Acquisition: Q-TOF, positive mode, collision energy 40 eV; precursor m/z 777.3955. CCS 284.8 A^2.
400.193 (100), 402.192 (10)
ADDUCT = [2M+Na]+
FORMULA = C21H31NO3S
FRAGMENTS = 400.193 C21H31NNaO3S+
